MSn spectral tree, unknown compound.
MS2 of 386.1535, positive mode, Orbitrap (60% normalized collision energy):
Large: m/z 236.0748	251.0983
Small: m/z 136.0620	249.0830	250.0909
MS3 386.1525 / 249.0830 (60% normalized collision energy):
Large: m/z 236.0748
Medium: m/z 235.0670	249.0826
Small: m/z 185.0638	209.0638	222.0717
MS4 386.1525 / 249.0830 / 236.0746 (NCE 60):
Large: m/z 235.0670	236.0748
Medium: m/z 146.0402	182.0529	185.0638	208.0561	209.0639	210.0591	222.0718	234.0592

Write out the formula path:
C21H17FN7+, minus C5H7N5 gives C16H10FN2+, minus CH gives C15H9FN2+
{"adduct": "[M+H]+", "formula": "C21H16FN7", "smiles": "CC(Nc1ncnc2nc[nH]c12)c1cc2ccc(F)cc2nc1-c1ccccn1"}
